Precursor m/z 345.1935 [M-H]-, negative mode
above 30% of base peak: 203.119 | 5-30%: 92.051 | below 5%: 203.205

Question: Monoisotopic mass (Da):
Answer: 346.2005
Question: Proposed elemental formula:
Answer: C18H26N4O3
Question: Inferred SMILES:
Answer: CC(NC(=O)N1CCC(C(=O)Nc2ccccc2)CC1)C(=O)N(C)C
Question: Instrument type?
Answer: Bruker timsTOF Pro 2
Question: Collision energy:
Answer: 20/40/60 eV combined
Question: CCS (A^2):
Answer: 189.8
